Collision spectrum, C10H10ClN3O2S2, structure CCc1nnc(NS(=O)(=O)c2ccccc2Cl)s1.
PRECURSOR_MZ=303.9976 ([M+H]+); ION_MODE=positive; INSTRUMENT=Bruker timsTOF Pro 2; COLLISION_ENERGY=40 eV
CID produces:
Large (over 30%): 111.000 [C6H4Cl+]
Medium (5 to 30%): 129.036, 70.052, 139.006, 75.023 [C6H3+], 128.028 [C4H6N3S+]
Small (up to 5%): 174.962 [C4H3N2O2S2+], 74.015 [C6H2+], 73.010
